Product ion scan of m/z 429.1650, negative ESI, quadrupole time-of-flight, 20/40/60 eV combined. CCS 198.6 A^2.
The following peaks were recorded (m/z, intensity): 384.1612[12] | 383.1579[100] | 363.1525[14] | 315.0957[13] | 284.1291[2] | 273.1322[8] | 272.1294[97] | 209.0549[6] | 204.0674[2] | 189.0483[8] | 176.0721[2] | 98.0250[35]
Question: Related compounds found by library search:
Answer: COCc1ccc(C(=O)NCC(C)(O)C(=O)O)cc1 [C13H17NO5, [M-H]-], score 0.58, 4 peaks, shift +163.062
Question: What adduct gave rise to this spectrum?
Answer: [M+HCOO]-
Question: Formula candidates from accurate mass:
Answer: C19H23F3N2O3 (+1.9 ppm), C23H26FO2P (+3.5 ppm), C17H20F4N6 (-4.6 ppm), C11H24F4N4O6 (+9.4 ppm); 93 CHNOPSFCl formulas within 10 ppm
Question: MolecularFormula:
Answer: C19H23F3N2O3
Question: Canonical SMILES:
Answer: O=C(NCc1ccccc1OC1CCCC1)C1CC(=O)N(CC(F)(F)F)C1
